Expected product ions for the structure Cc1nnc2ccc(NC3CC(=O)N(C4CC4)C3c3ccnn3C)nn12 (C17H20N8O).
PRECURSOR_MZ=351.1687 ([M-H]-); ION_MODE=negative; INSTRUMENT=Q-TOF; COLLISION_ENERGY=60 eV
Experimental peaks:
intense (above 30% of base peak): 133.0520 [C6H5N4-] / 158.0360 [C8H4N3O-] / 148.0640 [C6H6N5-] / 132.0429 | moderate (5-30%): 78.0221 [C4H2N2-] / 121.0524 [C5H5N4-] / 106.0413 [C5H4N3-] / 105.0334 [C7H5O-] / 92.0256 / 174.0789 [C8H8N5-] / 118.0415 [C6H4N3-] / 200.0558 | faint (below 5%): 145.0500 / 134.0619 [C8H8NO-] / 120.0569 [C6H6N3-] / 106.0447
Collision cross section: 184.1
